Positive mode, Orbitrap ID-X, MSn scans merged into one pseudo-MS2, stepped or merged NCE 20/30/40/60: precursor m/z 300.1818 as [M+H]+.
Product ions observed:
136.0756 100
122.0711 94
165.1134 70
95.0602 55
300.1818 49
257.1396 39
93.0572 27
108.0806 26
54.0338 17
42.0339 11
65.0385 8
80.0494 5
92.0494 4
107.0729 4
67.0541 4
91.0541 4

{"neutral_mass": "299.1746", "formula": "C16H21N5O", "groups": "tertiary amine; pyridine; pyrimidine", "name": "4,6-dimethyl-3-[({6-methyl-5H,6H,7H,8H-pyrido[4,3-d]pyrimidin-4-yl}amino)methyl]-1,2-dihydropyridin-2-one", "smiles": "N1(C)CCc2ncnc(NCc3c(C)cc(C)[nH]c3=O)c2C1"}
